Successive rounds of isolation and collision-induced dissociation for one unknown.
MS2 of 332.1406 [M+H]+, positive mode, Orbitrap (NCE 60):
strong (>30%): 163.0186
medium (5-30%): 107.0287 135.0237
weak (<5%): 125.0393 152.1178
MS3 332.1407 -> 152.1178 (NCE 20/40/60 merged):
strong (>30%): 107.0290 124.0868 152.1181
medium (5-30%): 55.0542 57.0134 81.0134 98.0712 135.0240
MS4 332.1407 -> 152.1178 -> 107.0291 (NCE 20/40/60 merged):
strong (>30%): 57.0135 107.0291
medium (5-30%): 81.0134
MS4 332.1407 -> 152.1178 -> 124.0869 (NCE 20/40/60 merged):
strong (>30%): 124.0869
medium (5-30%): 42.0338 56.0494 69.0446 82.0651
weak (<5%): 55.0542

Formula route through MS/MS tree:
C17H19FN3O3+ -(C9H5FO3)-> C8H14N3+ -(C2H4)-> C6H10N3+
Identify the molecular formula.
C17H18FN3O3
Molecular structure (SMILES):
O=C(c1cc(F)cc2ccoc12)N1CCC(N2CCNC2=O)CC1
